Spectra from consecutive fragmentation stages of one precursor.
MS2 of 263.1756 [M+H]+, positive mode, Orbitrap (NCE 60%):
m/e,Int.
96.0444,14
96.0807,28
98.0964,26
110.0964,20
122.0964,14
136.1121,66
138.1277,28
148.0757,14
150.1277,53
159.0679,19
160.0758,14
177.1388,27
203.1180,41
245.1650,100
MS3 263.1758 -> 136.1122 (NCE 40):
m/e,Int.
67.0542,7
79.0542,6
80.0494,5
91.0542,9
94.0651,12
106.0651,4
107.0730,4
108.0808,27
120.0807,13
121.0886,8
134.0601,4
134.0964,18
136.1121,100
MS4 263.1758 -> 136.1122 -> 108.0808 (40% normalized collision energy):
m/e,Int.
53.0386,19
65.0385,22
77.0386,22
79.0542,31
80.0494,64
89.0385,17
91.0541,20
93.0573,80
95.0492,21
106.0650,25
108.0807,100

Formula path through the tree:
C15H23N2O2+ -(C6H9NO2)-> C9H14N+ -(C2H4)-> C7H10N+
formula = C15H22N2O2
class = Alkaloids and derivatives > Lupin alkaloids > Matrine alkaloids
np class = Alkaloids / Lysine alkaloids
name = Oxysophocarpine
smiles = O=C1C=CCC2C3CCC[N+]4([O-])CCCC(CN12)C34
main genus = Sophora
